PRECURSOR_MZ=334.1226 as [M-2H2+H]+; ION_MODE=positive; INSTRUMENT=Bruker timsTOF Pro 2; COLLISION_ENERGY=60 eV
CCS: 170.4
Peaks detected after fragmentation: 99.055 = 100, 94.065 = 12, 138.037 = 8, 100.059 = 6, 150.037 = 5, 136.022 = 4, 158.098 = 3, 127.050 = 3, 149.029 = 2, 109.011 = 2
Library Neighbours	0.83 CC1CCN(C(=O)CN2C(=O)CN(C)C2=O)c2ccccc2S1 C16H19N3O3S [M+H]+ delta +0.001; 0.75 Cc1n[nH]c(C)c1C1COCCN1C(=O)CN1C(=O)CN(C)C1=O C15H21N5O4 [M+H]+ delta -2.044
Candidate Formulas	C24H19NO (-0.1 ppm), C16H23N3O3S (+1.8 ppm), C17H16FN7 (+4.5 ppm), C13H27N3O3S2 (-8.2 ppm); 47 CHNOPSFCl formulas within 10 ppm
Formula	C16H23N3O3S
Precursor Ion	C16H20N3O3S+
Fragments	150.037 C8H8NS+, 138.037 C7H8NS+, 136.022 C7H6NS+, 99.055 C4H7N2O+, 94.065 C6H8N+
Smiles	C1CC2CN(C(=O)NCc3cccc(S(=O)(=O)NCC)c3)CC12
